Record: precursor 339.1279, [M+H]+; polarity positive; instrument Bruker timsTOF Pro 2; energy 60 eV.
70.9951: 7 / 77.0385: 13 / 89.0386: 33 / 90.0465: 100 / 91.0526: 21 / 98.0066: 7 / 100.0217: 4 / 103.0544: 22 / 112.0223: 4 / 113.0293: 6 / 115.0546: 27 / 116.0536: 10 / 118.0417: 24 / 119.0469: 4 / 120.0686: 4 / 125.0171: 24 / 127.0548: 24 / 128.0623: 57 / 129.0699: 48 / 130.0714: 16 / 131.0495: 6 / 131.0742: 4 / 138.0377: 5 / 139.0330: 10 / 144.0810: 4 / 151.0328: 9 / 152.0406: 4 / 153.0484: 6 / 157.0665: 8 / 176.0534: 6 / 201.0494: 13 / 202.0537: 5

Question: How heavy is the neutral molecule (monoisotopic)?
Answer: 338.1201
Question: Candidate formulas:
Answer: C18H24ClO2P (+1.1 ppm), C18H18N4OS (+1.5 ppm), C15H22N4OS2 (-8.5 ppm); 72 CHNOPSFCl formulas within 10 ppm
Question: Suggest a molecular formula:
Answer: C18H18N4OS
Question: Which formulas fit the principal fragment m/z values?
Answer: 201.0494 C11H9N2S+, 151.0328 C7H7N2S+, 139.0330 C6H7N2S+, 125.0171 C5H5N2S+, 103.0544 C8H7+, 90.0465 C7H6+, 89.0386 C7H5+, 77.0385 C6H5+
Question: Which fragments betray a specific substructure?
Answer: 77.0385 = phenyl
Question: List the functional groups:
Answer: amide, benzene ring, imidazole, thiazole
Question: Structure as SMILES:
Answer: Cc1csc(N(C(=O)c2ccc(Cn3ccnc3)cc2)C2CC2)n1
